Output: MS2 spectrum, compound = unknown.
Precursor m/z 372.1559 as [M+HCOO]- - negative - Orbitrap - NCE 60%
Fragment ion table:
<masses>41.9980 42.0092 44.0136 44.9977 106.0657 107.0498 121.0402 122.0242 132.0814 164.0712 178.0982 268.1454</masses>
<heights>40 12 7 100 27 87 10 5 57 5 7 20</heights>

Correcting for [M+HCOO]-, the parent compound comes out at 372.1559 - 44.9982 = 327.1577 Da.
Mass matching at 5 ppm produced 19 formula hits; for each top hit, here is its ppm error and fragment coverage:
C13H22ClN7O +0.8 ppm, 100%
C16H23F2N3S -1.2 ppm, 100%
C12H22N7O2P +1.3 ppm, 95%
C18H21N3O3 -1.8 ppm, 100%
Coverage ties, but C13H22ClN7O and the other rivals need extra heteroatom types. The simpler C18H21N3O3 is right (-1.8 ppm; RDBE 10).
How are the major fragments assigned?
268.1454 C16H18N3O-, loss of C3H4O4
178.0982 C9H12N3O-, loss of C10H10O4
132.0814 C9H10N-, loss of C10H12N2O5
121.0402 C6H5N2O-, loss of C13H17NO4
107.0498 C7H7O-, loss of C12H15N3O4
106.0657 C7H8N-, loss of C12H14N2O5
41.9980 CNO-, loss of C18H22N2O4; cyanate
Substructure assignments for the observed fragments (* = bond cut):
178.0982 *NCCCNC(=O)c1cccnc1
121.0402 *NC(=O)c1cccnc1
107.0498 *Oc1ccc(C)cc1
Formula C18H21N3O3 - structure Cc1ccc(OCC(=O)NCCCNC(=O)c2cccnc2)cc1.
